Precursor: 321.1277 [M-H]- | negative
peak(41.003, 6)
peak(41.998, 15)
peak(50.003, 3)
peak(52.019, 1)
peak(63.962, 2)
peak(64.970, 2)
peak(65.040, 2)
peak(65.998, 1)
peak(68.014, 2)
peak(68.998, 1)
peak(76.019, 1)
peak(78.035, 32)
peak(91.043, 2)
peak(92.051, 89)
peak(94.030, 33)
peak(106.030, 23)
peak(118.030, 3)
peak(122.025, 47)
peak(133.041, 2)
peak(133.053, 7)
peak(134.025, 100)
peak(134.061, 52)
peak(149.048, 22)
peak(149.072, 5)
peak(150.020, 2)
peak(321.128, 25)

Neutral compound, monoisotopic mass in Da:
322.1351
Formula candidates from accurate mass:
C16H22N2O3S (-0.4 ppm), C16H19F5O (-2.0 ppm), C13H20F2N2O5 (+2.9 ppm), C18H23ClO3 (+4.4 ppm); 22 CHNOPSFCl formulas within 5 ppm
Top-ranked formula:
C16H22N2O3S
Assigned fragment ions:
134.061 C8H8NO-; 92.051 C6H6N-; 41.998 CNO-
Predicted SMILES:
CC(=O)Nc1ccc(S(=O)(=O)NCC2CC3CCC2C3)cc1
MS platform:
Orbitrap ID-X, MSn scans merged into one pseudo-MS2
Energy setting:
NCE 20/40/60 merged
